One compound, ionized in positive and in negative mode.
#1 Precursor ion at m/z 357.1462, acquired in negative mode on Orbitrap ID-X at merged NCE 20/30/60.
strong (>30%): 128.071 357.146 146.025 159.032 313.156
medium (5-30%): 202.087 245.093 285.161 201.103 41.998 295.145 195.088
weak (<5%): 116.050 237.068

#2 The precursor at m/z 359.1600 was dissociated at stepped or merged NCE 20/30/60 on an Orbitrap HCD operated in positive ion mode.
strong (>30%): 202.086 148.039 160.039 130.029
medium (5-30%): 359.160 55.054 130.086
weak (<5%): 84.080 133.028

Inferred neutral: 358.1535 from 357.1462 as [M-H]-; 358.1527 from 359.1600 as [M+H]+
What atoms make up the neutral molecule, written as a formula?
C19H22N2O5
Assign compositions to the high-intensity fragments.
from the [M+H]+ precursor, 202.086 C12H12NO2+; 160.039 C9H6NO2+; 148.039 C8H6NO2+; 130.029 C8H4NO+; 55.054 C4H7+
What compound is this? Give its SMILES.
CC(C)C(C(=O)N1CCC(C)(C(=O)O)C1)N1C(=O)c2ccccc2C1=O
